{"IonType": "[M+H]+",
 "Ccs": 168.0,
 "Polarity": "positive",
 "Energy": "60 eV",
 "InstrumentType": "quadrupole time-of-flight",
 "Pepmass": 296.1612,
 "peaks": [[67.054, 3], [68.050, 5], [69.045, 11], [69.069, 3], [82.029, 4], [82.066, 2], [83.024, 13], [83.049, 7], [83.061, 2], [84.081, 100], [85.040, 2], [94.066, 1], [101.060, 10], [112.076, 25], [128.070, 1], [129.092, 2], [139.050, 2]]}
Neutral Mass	295.1532
Precursor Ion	C14H22N3O4+
Fragments	112.076 C6H10NO+; 101.060 C5H9O2+; 84.081 C5H10N+; 83.024 C3H3N2O+; 69.045 C3H5N2+
Formula	C14H21N3O4
Groups	ester; amide; piperidine
Smiles	c1(CCC(=O)N2CCCC(C(=O)OCC)C2)nc(C)no1
